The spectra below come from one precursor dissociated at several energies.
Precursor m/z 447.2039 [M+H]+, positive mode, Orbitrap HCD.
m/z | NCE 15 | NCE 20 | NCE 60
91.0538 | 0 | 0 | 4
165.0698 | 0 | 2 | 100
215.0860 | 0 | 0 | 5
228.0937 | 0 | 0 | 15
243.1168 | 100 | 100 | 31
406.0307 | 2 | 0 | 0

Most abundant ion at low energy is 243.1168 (C19H15+); at high energy it is 165.0698 (C13H9+).
{"formula": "C28H25F3N2", "smiles": "Cc1nc(CC2(C(F)(F)F)CC2)cn1C(c1ccccc1)(c1ccccc1)c1ccccc1"}
